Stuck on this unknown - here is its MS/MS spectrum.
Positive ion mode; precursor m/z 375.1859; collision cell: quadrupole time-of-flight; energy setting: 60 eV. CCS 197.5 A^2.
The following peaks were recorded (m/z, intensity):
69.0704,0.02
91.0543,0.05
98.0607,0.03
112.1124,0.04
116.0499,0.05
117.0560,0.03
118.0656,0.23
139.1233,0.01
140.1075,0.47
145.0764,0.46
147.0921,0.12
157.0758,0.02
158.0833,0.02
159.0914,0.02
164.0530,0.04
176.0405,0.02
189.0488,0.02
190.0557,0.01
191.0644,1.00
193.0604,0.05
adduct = [M+H]+
neutral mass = 374.1776
precursor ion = C19H27N4O2S+
fragments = 191.0644 C10H11N2S+, 145.0764 C9H9N2+, 140.1075 C8H14NO+
formula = C19H26N4O2S
rdbe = 9
groups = amide; lactam; nitrile; thioether; pyridine
smiles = Cc1nc(SCC(=O)NCCN2CCCCCC2=O)c(C#N)c(C)c1C
